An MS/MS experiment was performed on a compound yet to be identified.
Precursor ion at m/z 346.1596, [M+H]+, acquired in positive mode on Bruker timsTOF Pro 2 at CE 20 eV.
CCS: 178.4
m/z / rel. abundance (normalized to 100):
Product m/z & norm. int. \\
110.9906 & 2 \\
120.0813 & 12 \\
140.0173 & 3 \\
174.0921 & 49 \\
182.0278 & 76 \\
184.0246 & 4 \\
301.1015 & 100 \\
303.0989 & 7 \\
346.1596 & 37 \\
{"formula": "C18H23N3O2S", "smiles": "C(CNC(=O)CCNC(=O)c1ccsc1)(c1ccccc1)N(C)C"}
